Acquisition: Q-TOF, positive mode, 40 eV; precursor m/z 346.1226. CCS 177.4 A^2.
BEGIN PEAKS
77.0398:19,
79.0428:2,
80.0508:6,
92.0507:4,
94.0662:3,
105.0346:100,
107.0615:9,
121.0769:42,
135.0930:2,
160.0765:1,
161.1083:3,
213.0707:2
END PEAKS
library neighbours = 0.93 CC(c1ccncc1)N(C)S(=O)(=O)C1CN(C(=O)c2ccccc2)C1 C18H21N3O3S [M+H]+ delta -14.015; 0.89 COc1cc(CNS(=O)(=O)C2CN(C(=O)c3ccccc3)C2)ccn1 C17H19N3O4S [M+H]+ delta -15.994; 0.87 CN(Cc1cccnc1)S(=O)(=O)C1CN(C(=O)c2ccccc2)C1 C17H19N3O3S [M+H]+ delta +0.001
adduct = [M+H]+
candidate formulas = C17H19N3O3S (+1.8 ppm), C12H14F3N7O2 (-2.3 ppm), C11H22Cl2FN5O2 (+5.4 ppm), C18H20NO4P (+6.7 ppm); 71 CHNOPSFCl formulas within 10 ppm
formula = C17H19N3O3S
fragments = 121.0769 C7H9N2+; 107.0615 C6H7N2+; 105.0346 C7H5O+; 80.0508 C5H6N+; 77.0398 C6H5+
diagnostic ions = 105.0346 = benzoyl; 77.0398 = phenyl
smiles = CN(Cc1ccncc1)S(=O)(=O)C1CN(C(=O)c2ccccc2)C1
